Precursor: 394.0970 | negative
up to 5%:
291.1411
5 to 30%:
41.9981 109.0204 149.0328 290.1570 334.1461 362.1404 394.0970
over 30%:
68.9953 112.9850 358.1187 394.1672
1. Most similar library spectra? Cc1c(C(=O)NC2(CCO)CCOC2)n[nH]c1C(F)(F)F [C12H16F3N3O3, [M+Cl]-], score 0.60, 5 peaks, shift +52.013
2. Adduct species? [M+Cl]-
3. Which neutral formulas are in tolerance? C15H22ClF4NO2 (+0.2 ppm), C16H20F3N3OS (-0.9 ppm), C18H21ClF3NO (+3.4 ppm), C20H22ClNO3 (-3.4 ppm); 42 CHNOPSFCl formulas within 5 ppm
4. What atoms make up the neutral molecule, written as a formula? C16H20F3N3OS
5. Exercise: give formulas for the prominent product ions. 358.1187 C16H19F3N3OS-, 149.0328 C5H4F3N2-, 109.0204 C5H2FN2-, 68.9953 CF3-, 41.9981 CNO-
6. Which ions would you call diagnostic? 41.9981 = cyanate
7. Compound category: Azoles / Pyrazoles
8. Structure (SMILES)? CC(C)CC(C)c1sccc1NC(=O)c1cn(C)nc1C(F)(F)F
9. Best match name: Penthiopyrad
10. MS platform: Orbitrap ID-X
11. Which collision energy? stepped or merged NCE 15/20/60
